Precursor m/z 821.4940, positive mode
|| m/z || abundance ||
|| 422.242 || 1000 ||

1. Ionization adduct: [2M+Na]+
2. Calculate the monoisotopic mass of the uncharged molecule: 399.2522
3. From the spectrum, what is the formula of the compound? C23H33N3O3
4. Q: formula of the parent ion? C46H66N6NaO6+
5. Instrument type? Bruker timsTOF Pro 2
6. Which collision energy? stepped 20/40/60 eV
7. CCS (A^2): 283.6
